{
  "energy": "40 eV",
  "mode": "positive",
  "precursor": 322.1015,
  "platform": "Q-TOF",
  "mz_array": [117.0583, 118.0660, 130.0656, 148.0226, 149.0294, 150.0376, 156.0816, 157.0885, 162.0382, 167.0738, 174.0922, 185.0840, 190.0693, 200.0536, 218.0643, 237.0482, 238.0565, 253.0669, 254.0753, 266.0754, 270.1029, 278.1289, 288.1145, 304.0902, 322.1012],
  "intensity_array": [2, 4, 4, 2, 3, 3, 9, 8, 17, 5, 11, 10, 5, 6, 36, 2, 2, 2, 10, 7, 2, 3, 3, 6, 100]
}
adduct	[M+H]+
formula	C18H15N3OS
smiles	O=C1CCCN1c1cccc(-c2csc(-c3ccccn3)n2)c1
name	1-{3-[2-(pyridin-2-yl)-1,3-thiazol-4-yl]phenyl}pyrrolidin-2-one
